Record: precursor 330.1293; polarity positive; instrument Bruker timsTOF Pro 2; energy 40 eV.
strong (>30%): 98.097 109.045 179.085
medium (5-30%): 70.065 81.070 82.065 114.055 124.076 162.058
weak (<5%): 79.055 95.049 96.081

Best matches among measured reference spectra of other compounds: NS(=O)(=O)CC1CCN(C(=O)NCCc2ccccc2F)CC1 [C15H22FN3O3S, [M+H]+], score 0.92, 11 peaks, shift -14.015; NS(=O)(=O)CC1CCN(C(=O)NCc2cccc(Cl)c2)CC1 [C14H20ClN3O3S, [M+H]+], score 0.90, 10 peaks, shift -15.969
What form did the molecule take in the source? [M+H]+
Theoretical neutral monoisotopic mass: 329.1209
Which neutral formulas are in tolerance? C14H17F6NO (+1.8 ppm), C14H20FN3O3S (+3.3 ppm), C17H19N3O2S (+6.8 ppm), C8H21Cl2N9O (-7.9 ppm), C11H22ClF2N5S (-9.8 ppm); 53 CHNOPSFCl formulas within 10 ppm
Suggest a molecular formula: C14H20FN3O3S
Formula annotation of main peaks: 162.058 C6H12NO2S+; 109.045 C7H6F+; 98.097 C6H12N+; 95.049 C6H7O+; 82.065 C5H8N+; 81.070 C6H9+; 79.055 C6H7+; 70.065 C4H8N+
Are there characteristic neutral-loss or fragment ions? 109.045 = fluorobenzyl
Elucidated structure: NS(=O)(=O)CC1CCN(C(=O)NCc2cccc(F)c2)CC1
